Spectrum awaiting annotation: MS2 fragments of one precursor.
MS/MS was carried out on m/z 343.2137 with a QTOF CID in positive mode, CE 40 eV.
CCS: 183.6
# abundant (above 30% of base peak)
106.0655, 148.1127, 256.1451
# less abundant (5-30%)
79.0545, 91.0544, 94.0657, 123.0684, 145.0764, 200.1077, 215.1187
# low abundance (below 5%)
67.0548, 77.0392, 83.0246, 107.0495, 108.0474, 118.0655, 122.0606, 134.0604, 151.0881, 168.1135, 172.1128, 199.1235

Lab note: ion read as [M+H]+, so M = 343.2137 - 1.0073 = 342.2064 Da.
Mass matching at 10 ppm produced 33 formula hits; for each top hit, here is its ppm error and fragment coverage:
C19H26N4O2 +2.5 ppm, 99%
C9H24F2N10O2 +3.6 ppm, 64%
C12H23FN10O +7.0 ppm, 99%
Equal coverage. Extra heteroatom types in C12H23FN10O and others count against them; C19H26N4O2 stands (+2.5 ppm, RDBE 9).
Candidate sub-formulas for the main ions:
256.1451 C15H18N3O+, loss of C4H9NO
200.1077 C13H14NO+, loss of C6H13N3O
148.1127 C10H14N+, loss of C9H13N3O2
145.0764 C9H9N2+, loss of C10H18N2O2
106.0655 C7H8N+, loss of C12H19N3O2
91.0544 C7H7+, loss of C12H20N4O2; benzyl/tropylium
79.0545 C6H7+, loss of C13H20N4O2
Cleaved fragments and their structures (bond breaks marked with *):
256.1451 *C(c1ccccc1)N1CCCC(c2nc(C)no2)C1
200.1077 *C(=O)C(c1ccccc1)N1CCCC(*)C1
91.0544 *C(*)c1ccccc1
79.0545 *c1ccccc1
Structure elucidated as Cc1noc(C2CCCN(C(C(=O)NC(C)C)c3ccccc3)C2)n1; its formula is C19H26N4O2.
A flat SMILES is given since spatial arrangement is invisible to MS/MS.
